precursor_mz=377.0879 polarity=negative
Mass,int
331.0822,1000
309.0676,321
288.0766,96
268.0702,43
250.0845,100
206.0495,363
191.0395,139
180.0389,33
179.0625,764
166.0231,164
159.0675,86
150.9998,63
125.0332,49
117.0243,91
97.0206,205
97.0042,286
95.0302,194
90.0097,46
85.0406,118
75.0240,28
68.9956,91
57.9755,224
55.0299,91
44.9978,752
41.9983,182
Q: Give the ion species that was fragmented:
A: [M+HCOO]-
Q: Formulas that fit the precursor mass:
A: C13H12F4N4O2 (+0.2 ppm), C9H19F2N4O3PS (+4.0 ppm), C14H8N10O (+4.3 ppm); 45 CHNOPSFCl formulas within 5 ppm
Q: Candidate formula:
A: C13H12F4N4O2
Q: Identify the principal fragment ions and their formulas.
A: 331.0822 C13H11F4N4O2-; 180.0389 C5H5F3N3O-; 166.0231 C4H3F3N3O-; 95.0302 C6H4F-; 90.0097 C4N3-; 68.9956 CF3-; 41.9983 CNO-
Q: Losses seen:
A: CH2O2 (formic acid from the adduct) to 331.0822
Q: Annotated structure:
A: Cn1c(C(F)(F)F)nn(CC(=O)NCc2ccc(F)cc2)c1=O
Q: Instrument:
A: Orbitrap ID-X, MSn scans merged into one pseudo-MS2
Q: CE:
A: NCE 15/20/40/60 merged
